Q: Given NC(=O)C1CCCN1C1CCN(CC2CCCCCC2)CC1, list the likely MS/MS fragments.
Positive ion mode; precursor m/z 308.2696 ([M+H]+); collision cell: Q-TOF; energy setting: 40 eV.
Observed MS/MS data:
{"mz": [84.082,98.097,194.191,308.270],
 "intensity": [0.064,1.000,0.965,0.031],
 "label": ["C5H10N+","C6H12N+","C13H24N+","C18H34N3O+"]}
Ion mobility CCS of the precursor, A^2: 172.8
